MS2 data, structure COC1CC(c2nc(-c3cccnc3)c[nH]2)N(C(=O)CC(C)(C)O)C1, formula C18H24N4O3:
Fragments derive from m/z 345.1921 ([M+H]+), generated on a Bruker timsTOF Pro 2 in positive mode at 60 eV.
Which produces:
strong (>30%): 196.088 [C12H10N3+] 146.072 [C8H8N3+]
medium (5-30%): 200.082 [C11H10N3O+] 195.080 194.072 [C12H8N3+] 184.088 [C11H10N3+] 172.088 [C10H10N3+] 169.077 [C11H9N2+] 168.069 [C11H8N2+] 119.061 [C7H7N2+] 118.053 [C7H6N2+] 92.050 [C6H6N+]
weak (<5%): 213.115 [C12H13N4+] 186.103 [C11H12N3+] 183.080 179.061 [C12H7N2+] 159.079 156.069 [C10H8N2+] 83.049 [C5H7O+] 78.034 [C5H4N+]
CCS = 182.2
